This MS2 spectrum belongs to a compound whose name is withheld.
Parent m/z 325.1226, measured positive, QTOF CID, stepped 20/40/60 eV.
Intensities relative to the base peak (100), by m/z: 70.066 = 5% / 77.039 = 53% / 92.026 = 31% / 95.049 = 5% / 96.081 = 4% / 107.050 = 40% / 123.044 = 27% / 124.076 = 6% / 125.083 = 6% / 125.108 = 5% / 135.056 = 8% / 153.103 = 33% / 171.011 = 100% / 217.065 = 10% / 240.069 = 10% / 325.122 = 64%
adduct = [M+H]+
neutral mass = 324.1144
formula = C15H20N2O4S
smiles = C=CCN1CCC(N(C)S(=O)(=O)c2ccc(OC)cc2)C1=O
